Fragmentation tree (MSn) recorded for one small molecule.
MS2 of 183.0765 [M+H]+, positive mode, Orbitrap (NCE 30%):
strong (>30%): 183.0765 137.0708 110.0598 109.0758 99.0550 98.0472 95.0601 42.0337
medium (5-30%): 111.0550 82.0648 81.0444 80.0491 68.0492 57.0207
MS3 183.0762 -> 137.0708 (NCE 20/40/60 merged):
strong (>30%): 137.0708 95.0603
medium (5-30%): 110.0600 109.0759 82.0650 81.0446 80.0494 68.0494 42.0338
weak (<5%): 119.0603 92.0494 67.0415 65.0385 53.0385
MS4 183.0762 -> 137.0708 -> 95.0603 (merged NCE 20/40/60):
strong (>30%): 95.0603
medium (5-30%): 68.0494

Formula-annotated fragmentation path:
C8H11N2O3+ -(CH2O2)-> C7H9N2O+ -(C2H2O)-> C5H7N2+
{"formula": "C8H10N2O3", "smiles": "Cn1cc(OC2(C(=O)O)CC2)cn1"}
